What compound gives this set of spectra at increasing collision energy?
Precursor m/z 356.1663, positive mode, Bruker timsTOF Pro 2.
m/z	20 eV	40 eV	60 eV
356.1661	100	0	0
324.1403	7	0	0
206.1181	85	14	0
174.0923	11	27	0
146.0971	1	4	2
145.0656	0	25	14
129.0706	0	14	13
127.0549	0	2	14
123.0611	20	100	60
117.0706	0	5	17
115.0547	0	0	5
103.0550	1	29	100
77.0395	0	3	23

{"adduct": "[M+H]+", "fragments": "206.1181 C12H16NO2+; 123.0611 C8H8F+", "formula": "C21H22FNO3", "smiles": "COC(=O)C1CN(C(=O)C(C)c2cccc(F)c2)CC1c1ccccc1"}
